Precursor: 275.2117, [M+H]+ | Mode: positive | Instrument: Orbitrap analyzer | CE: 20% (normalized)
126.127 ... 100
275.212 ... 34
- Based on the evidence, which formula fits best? C17H26N2O
- Classification: Organic acids and derivatives > Carboxylic acids and derivatives > Amino acids, peptides, and analogues
- What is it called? Ropivacaine
- Suggested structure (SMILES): CCCN1CCCCC1C(=O)Nc1c(C)cccc1C
